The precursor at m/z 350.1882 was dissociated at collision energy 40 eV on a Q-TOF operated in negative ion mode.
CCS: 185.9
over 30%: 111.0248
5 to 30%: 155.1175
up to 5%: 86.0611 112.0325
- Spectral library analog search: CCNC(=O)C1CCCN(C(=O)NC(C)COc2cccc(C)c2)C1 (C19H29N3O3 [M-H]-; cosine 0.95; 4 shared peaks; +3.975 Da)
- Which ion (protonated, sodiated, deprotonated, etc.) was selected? [M-H]-
- Which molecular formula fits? C18H26FN3O3
- Precursor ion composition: C18H25FN3O3-
- RDB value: 7
- What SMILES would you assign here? CCNC(=O)C1CCCN(C(=O)NC(C)COc2ccc(F)cc2)C1
